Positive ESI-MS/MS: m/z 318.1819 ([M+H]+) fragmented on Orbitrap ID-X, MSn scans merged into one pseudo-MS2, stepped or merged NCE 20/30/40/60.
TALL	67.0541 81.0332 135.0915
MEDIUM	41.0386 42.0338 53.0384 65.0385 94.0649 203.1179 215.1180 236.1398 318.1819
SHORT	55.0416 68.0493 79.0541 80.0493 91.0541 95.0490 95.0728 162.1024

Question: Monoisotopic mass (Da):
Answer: 317.1739
Question: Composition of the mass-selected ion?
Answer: C17H24N3O3+
Question: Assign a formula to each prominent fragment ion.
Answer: 236.1398 C12H18N3O2+; 215.1180 C13H15N2O+; 135.0915 C8H11N2+; 94.0649 C6H8N+; 81.0332 C5H5O+; 65.0385 C5H5+; 53.0384 C4H5+; 41.0386 C3H5+
Question: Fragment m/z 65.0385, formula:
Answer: C5H5+
Question: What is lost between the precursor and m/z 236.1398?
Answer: C5H6O
Question: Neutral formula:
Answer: C17H23N3O3
Question: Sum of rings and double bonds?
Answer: 8
Question: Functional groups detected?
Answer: amide, furan, pyrazole
Question: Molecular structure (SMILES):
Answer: CCOCC(=O)N(Cc1ccco1)Cc1nn(C)c2c1CCC2
